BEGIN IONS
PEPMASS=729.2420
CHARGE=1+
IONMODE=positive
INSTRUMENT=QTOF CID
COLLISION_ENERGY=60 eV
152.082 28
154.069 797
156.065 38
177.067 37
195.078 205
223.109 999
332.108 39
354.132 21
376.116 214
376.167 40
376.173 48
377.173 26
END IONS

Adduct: [2M+Na]+
Formula: C20H19NO5
Smiles: COC(=O)c1cccc2c1CCCN2C(=O)c1ccc2c(c1)OCCO2
